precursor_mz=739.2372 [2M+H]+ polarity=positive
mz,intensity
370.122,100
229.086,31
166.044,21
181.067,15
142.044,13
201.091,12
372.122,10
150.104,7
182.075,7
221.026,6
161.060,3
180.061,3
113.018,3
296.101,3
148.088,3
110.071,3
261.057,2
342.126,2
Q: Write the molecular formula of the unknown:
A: C19H19N3O3S
Q: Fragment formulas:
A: 166.044 C7H8N3S+, 150.104 C8H12N3+, 142.044 C5H8N3S+
Q: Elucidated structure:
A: C=CCn1c(SCc2cc(=O)oc3c(C)c(O)ccc23)nnc1C1CC1
Q: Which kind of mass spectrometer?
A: Bruker timsTOF Pro 2
Q: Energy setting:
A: 60 eV
Q: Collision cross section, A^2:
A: 254.9
